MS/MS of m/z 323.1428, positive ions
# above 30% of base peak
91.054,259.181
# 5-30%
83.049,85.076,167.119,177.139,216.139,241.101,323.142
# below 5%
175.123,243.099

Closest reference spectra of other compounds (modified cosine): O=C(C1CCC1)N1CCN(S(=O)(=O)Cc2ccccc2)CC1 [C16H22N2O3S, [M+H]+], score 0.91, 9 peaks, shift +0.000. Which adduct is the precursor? [M+H]+. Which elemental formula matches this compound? C16H22N2O3S. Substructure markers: 91.054 = benzyl/tropylium. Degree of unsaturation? 7. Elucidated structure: CC1CC1C(=O)N1CCN(S(=O)(=O)Cc2ccccc2)CC1. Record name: 1-(2-methylcyclopropanecarbonyl)-4-phenylmethanesulfonylpiperazine. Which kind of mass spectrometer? Bruker timsTOF Pro 2. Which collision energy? 20 eV. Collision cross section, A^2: 170.3.
